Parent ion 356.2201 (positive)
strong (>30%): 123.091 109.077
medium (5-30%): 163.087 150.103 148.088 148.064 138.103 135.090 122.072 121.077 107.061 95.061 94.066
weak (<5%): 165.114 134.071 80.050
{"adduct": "[M+H]+", "candidate_formulas": "C20H28F3NO (+1.5 ppm), C18H25N7O (+2.2 ppm), C17H30ClN5O (-3.0 ppm), C20H31F2NS (-4.8 ppm); 33 CHNOPSFCl formulas within 10 ppm", "formula": "C18H25N7O", "fragments": "138.103 C7H12N3+; 123.091 C7H11N2+; 122.072 C6H8N3+; 121.077 C7H9N2+; 109.077 C6H9N2+", "rdbe": "10", "name": "2-{4-[(3R,4S)-4-(1,5-dimethyl-1H-pyrazol-4-yl)pyrrolidine-3-carbonyl]piperazin-1-yl}pyrazine", "smiles": "Cc1c(C2CNCC2C(=O)N2CCN(c3cnccn3)CC2)cnn1C", "instrument": "Bruker timsTOF Pro 2", "collision_energy": "60 eV", "ccs": "193.5"}
